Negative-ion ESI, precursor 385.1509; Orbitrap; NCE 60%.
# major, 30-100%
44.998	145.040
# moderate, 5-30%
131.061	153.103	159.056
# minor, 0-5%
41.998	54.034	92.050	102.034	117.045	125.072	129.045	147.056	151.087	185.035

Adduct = [M+HCOO]-
Neutral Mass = 340.1535
Formula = C18H20N4O3
Fragments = 153.103 C8H13N2O-; 145.040 C8H5N2O-; 131.061 C8H7N2-
Smiles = O=C(NC1CC1)C1CCCN1C(=O)Cn1c(=O)cnc2ccccc21
